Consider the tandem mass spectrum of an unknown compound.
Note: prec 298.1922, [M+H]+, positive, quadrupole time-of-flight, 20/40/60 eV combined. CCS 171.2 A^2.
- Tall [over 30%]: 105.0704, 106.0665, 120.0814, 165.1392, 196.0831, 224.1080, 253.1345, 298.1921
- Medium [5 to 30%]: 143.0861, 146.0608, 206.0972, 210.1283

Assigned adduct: [M+H]+. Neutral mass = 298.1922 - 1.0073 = 297.1849 Da.
Got 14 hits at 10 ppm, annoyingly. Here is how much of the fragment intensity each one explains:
C15H24FN3O2 -1.1 ppm, 50%
C18H23N3O +2.7 ppm, 78%
C8H21F2N9O +4.1 ppm, 62%
C10H27N5O3S +4.9 ppm, 43%
C11H20FN9 +7.9 ppm, 47%
The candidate C18H23N3O wins on explained fragment intensity; error +2.7 ppm, RDBE 9.
Fragments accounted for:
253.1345 C16H17N2O+, loss of dimethylamine or ethylamine (C2H7N)
224.1080 C15H14NO+, loss of C3H10N2
165.1392 C10H17N2+, loss of C8H7NO
146.0608 C9H8NO+, loss of C9H16N2
120.0814 C8H10N+, loss of C10H14N2O
106.0665 C7H8N+, loss of C11H16N2O
105.0704 C8H9+, loss of C10H15N3O
We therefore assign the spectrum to CN(C)Cc1cccc(CNC(=O)c2[nH]ccc2C2CC2)c1, a compound of formula C18H23N3O.
